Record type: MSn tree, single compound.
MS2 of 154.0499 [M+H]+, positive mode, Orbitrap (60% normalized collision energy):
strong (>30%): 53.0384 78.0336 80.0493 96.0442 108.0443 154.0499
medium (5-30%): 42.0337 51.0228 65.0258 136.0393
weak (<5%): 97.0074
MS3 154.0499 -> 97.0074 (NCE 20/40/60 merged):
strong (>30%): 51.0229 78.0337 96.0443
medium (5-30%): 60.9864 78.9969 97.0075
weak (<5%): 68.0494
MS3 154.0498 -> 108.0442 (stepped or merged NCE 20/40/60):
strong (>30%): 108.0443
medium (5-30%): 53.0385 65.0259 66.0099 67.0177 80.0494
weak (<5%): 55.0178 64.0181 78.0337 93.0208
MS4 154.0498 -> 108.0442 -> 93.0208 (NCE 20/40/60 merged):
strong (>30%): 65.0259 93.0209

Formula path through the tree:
C7H8NO3+ -(CH2O2)-> C6H6NO+ -(CH3)-> C5H3NO+
Which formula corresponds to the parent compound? C7H7NO3. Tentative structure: OC(=O)c1cccn(C)c1=O. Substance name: 1-methyl-2-oxo-1,2-dihydropyridine-3-carboxylic acid.
